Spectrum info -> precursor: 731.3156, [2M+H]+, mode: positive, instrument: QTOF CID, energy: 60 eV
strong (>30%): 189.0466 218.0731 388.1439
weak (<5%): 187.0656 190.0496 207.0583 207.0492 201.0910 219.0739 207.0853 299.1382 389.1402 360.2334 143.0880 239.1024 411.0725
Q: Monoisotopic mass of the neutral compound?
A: 365.1540
Q: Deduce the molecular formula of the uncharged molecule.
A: C21H20FN3O2
Q: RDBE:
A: 13
Q: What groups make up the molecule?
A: amide; benzene ring; pyrazole; aryl fluoride
Q: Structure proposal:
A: O=C(NCC1CCOC1c1ccccc1)c1cc(-c2ccc(F)cc2)[nH]n1
